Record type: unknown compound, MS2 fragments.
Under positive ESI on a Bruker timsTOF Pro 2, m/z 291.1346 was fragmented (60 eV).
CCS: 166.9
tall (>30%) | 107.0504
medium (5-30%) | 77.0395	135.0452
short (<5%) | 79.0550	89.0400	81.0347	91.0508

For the [M+H]+ case the neutral comes to 291.1346 - 1.0073 = 290.1273 Da.
10 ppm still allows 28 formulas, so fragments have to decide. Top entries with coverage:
C8H18N8O2S -0.1 ppm, 100%
C12H19FN2O5 -1.6 ppm, 100%
C15H18N2O4 +2.3 ppm, 100%
Tie-break: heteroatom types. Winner C15H18N2O4 (+2.3 ppm, RDBE 8); runner-up C8H18N8O2S needs more element kinds.
Here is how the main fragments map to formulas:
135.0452 C8H7O2+, loss of C7H12N2O2
107.0504 C7H7O+, loss of C8H12N2O3
79.0550 C6H7+, loss of C9H12N2O4
77.0395 C6H5+, loss of C9H14N2O4; phenyl
Substructures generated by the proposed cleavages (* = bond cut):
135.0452 *Cc1ccc(C(=O)O)cc1
107.0504 *C(=O)c1ccc(*)cc1
79.0550 *c1ccc(*)cc1
77.0395 *c1ccc(*)cc1
ID: CNC(=O)C1(C(=O)N(C)Cc2ccc(C(=O)O)cc2)CC1  FORMULA: C15H18N2O4
